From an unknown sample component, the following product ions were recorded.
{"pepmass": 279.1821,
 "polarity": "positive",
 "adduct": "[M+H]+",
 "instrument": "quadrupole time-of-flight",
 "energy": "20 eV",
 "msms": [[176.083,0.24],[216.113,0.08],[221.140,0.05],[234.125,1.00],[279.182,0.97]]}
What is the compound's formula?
C14H22N4O2
Any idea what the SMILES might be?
CCNC(=O)Nc1ccc(N2CC(C)OC(C)C2)nc1
